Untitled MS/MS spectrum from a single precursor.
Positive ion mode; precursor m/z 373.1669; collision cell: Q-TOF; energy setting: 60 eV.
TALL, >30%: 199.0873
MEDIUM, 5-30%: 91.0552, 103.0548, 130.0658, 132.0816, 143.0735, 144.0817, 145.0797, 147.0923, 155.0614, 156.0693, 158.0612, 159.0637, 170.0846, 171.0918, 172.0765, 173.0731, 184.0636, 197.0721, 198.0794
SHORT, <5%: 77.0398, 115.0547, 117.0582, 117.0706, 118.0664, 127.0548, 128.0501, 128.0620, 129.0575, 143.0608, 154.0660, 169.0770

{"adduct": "[M+H]+", "neutral_mass": "372.1586", "precursor_ion": "C22H21N4O2+", "fragments": "199.0873 C12H11N2O+, 156.0693 C10H8N2+, 130.0658 C9H8N+", "formula": "C22H20N4O2", "rdbe": "15", "groups": "amide; benzene ring; pyrazole", "smiles": "Cc1ccccc1-n1ncc(C(=O)NCc2ncc(-c3ccccc3)o2)c1C"}
